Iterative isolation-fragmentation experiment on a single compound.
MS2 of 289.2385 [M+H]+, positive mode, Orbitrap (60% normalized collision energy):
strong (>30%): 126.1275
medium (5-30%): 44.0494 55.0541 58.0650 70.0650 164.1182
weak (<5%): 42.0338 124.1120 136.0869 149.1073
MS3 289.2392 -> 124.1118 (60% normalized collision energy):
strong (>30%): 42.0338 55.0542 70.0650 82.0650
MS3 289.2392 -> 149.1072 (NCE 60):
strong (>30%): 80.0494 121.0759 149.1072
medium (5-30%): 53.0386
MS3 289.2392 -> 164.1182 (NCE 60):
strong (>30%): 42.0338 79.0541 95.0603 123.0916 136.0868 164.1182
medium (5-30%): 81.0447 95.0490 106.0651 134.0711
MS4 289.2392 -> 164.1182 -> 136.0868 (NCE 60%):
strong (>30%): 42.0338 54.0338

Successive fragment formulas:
C17H29N4+ -(C9H15N3)-> C8H14N+
C17H29N4+ -(C8H16N2)-> C9H13N2+
C17H29N4+ -(C8H15N)-> C9H14N3+ -(C2H4)-> C7H10N3+
{"formula": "C17H28N4", "smiles": "Cc1nc2c(c(NC(C)C3CCN(C)CC3)n1)CCCC2"}
